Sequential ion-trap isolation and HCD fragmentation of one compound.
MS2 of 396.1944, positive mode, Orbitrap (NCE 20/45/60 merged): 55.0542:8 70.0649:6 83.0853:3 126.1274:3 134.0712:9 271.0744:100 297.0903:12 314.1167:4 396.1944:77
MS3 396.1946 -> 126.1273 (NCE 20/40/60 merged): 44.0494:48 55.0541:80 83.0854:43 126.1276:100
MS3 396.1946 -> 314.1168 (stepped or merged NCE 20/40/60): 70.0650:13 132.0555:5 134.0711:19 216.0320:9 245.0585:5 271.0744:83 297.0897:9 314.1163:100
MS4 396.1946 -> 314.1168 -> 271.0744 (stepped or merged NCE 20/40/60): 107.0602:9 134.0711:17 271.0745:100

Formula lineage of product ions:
C22H27ClN5+ -(C14H11ClN4)-> C8H16N+
C22H27ClN5+ -(C6H10)-> C16H17ClN5+ -(C2H5N)-> C14H12ClN4+
ADDUCT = [M+H]+
FORMULA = C22H26ClN5
SMILES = Clc1ccc(-c2cc3c(N4CCN(C5CCCCC5)CC4)nccn3n2)cc1
